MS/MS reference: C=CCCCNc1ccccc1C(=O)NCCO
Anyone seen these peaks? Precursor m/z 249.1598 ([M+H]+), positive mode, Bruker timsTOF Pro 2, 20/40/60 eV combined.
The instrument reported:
91.0542, 90 C7H7+
104.0497, 264 C7H6N+
118.0655, 232 C8H8N+
119.0725, 130 C8H9N+
130.0656, 240 C9H8N+
146.0605, 208 C9H8NO+
170.0971, 494 C12H12N+
188.1078, 999 C12H14NO+
CCS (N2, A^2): 159.3
